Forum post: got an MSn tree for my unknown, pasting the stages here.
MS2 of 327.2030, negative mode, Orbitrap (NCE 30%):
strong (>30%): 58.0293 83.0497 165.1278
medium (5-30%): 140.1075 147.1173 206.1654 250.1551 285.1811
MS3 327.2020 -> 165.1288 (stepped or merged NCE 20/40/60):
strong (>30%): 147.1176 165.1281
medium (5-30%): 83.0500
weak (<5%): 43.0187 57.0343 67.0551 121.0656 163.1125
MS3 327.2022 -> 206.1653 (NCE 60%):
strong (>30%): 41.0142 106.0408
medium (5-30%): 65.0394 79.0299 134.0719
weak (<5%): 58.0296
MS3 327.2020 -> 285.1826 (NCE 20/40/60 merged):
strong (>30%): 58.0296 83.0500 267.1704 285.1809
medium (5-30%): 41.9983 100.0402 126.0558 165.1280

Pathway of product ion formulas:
C15H27N4O4- -(C4H10N4O3)-> C11H17O-
C15H27N4O4- -(C3H7NO4)-> C12H20N3-
C15H27N4O4- -(CH2N2)-> C14H25N2O4-
Adduct: [M-H]-
Formula: C15H28N4O4
Class: Amino acids, peptides, and analogues
Name: Peramivir
Smiles: CCC(CC)C(NC(C)=O)C1C(N=C(N)N)CC(C(=O)O)C1O
